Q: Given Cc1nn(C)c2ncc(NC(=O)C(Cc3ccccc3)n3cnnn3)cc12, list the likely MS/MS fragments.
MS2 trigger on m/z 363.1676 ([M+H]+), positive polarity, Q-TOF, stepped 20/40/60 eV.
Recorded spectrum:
161.0830[1.00](C8H9N4+)  188.0938[0.92](C9H10N5+)  134.0720[0.53](C7H8N3+)  120.0812[0.50](C8H10N+)  105.0702[0.40](C8H9+)  145.0769[0.34]  189.0782[0.25](C9H9N4O+)  293.1397[0.25](C17H17N4O+)
